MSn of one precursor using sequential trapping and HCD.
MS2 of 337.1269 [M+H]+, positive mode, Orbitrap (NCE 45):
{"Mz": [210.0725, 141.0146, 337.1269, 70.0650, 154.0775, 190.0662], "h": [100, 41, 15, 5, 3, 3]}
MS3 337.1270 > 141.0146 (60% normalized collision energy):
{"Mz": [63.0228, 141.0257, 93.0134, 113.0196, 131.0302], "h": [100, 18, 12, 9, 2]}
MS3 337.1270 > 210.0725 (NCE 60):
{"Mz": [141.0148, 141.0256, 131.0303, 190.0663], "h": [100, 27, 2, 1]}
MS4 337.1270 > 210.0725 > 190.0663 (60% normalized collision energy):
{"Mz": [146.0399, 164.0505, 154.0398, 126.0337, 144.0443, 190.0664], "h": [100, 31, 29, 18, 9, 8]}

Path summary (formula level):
C16H16F3N4O+ -(C9H13FN4)-> C7H3F2O+
C16H16F3N4O+ -(C5H6FN3)-> C11H10F2NO+ -(FH)-> C11H9FNO+
Candidate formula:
C16H15F3N4O
What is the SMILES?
Cc1ncnc(N2CCN(C(=O)c3c(F)cccc3F)CC2)c1F
